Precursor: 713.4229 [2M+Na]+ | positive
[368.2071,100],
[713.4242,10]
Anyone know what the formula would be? C18H27N5O2
rdbe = 8
Instrument: Bruker timsTOF Pro 2
Collision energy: 20/40/60 eV combined
CCS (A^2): 270.9
